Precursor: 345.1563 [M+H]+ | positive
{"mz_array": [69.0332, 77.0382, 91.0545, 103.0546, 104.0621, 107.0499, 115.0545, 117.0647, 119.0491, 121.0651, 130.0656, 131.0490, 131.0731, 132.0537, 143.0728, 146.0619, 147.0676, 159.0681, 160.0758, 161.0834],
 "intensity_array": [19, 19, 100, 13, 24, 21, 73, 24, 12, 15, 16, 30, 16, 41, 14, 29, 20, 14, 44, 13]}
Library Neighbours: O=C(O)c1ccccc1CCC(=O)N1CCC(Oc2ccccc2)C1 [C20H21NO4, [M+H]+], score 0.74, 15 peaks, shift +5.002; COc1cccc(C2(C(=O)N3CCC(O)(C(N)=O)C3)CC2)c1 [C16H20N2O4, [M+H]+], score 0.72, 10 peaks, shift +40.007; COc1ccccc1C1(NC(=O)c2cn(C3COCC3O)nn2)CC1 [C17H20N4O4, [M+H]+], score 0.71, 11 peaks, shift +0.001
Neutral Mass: 344.1485
Formula: C17H20N4O4
Fragments: 160.0758 C10H10NO+; 147.0676 C7H7N4+; 146.0619 C9H8NO+; 131.0490 C9H7O+; 115.0545 C9H7+; 107.0499 C7H7O+; 104.0621 C8H8+; 91.0545 C7H7+
Smiles: COc1ccc(C2(NC(=O)c3cn(C4COCC4O)nn3)CC2)cc1
Instrument: Bruker timsTOF Pro 2
Collision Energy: 60 eV
Ccs: 186.6
